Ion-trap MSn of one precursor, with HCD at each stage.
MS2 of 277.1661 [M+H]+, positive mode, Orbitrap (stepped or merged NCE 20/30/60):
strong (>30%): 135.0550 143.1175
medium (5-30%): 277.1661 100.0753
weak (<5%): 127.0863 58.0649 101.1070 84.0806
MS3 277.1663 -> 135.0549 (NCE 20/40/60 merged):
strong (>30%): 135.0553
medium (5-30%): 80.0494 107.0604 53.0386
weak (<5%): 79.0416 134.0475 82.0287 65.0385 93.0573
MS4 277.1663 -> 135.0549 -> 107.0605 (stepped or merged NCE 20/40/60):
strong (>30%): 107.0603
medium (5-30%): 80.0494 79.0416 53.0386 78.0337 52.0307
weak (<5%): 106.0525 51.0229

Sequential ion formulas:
C14H21N4O2+ -(C7H14N2O)-> C7H7N2O+ -(CO)-> C6H7N2+
formula	C14H20N4O2
smiles	CC(=O)N1CCCN(C(=O)Nc2ccncc2C)CC1
